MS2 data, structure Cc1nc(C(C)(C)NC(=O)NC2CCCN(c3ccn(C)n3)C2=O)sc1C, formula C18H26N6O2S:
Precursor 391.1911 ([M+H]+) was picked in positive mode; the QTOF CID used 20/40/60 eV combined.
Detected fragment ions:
87.0276:4 98.0724:2[C4H8N3+] 150.1035:21[C8H12N3+] 154.0694:100[C8H12NS+] 177.1145:11[C9H13N4+] 178.1020:4 195.1250:40[C9H15N4O+] 197.0749:12[C9H13N2OS+] 221.1045:4[C10H13N4O2+] 238.1309:5[C10H16N5O2+] 391.1922:4[C18H27N6O2S+]
Collision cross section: 197.3
